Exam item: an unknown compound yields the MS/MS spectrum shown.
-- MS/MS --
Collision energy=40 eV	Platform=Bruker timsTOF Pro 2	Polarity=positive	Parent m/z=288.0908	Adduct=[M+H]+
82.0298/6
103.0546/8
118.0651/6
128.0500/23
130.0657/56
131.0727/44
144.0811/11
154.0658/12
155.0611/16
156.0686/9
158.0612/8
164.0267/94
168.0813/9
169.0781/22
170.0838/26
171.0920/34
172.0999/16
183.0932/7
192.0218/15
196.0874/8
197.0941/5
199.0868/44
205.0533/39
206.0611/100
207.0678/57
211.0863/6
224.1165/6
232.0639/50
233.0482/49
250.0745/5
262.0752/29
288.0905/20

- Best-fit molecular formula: C15H14ClN3O
- Molecular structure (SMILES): C#CCNC(=O)c1ccc(-n2nc(C)c(Cl)c2C)cc1
